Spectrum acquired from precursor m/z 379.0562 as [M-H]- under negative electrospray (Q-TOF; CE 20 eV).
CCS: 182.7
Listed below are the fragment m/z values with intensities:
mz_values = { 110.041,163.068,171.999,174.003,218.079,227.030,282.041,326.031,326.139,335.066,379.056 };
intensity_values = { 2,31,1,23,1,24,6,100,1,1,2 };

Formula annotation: C17H14F2N2O4S. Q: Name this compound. 3-[(2-cyanoethyl)(4-fluorophenyl)sulfamoyl]-5-fluoro-4-methylbenzoic acid. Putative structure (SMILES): Cc1c(F)cc(C(=O)O)cc1S(=O)(=O)N(CCC#N)c1ccc(F)cc1.
